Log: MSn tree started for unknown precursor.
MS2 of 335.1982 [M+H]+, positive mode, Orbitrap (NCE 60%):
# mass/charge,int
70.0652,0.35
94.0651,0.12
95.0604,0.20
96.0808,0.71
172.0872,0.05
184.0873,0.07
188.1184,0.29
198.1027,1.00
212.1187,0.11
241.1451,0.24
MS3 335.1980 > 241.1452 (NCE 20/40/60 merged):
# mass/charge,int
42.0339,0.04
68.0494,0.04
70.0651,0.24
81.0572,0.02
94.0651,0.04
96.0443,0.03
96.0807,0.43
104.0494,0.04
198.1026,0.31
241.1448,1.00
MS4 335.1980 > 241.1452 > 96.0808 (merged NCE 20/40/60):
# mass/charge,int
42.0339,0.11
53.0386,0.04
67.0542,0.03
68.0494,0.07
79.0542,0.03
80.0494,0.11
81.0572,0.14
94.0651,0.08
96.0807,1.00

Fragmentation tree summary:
C19H23N6+ -(C5H6N2)-> C14H17N4+ -(C8H7N3)-> C6H10N+
Formula	C19H22N6
Smiles	Cc1ccnc(CN2CCC(c3nc(-c4ccccc4)n[nH]3)CC2)n1
